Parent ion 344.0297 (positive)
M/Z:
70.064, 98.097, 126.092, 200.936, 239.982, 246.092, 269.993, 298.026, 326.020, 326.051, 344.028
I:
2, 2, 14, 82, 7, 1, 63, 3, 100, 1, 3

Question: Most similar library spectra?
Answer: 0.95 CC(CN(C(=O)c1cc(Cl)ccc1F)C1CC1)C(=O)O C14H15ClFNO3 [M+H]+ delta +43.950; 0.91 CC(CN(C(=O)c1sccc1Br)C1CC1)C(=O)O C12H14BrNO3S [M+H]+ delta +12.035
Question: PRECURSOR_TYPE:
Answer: [M+H]+
Question: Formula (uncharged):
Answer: C14H15BrFNO3
Question: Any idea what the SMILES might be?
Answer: C(=O)(c1cc(Br)ccc1F)N(CC(C)C(=O)O)C1CC1
Question: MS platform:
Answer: Bruker timsTOF Pro 2
Question: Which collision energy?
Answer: 20 eV
Question: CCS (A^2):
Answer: 164.8
